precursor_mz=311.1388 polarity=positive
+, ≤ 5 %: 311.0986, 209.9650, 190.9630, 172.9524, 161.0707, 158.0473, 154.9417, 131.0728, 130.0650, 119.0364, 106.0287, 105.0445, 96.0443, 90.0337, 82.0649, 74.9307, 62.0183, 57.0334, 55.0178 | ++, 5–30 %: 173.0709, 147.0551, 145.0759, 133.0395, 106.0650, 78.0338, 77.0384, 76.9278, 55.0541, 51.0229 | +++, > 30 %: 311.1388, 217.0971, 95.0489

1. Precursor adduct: [M+H]+
2. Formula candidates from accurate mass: C16H20F2N2S (0.0 ppm), C18H18N2O3 (-0.7 ppm), C10H22N4O5S (+1.4 ppm), C11H18N8OS (-2.9 ppm), C11H15FN8O2 (+4.3 ppm); 21 CHNOPSFCl formulas within 5 ppm
3. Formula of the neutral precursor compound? C18H18N2O3
4. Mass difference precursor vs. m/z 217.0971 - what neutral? C6H6O
5. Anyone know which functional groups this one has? lactam, carbamate, benzene ring
6. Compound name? phenyl N-[4-(2-oxopiperidin-1-yl)phenyl]carbamate
7. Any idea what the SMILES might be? O=C(Nc1ccc(N2CCCCC2=O)cc1)Oc1ccccc1
8. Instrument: Orbitrap ID-X, MSn scans merged into one pseudo-MS2
9. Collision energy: merged NCE 20/30/40/60
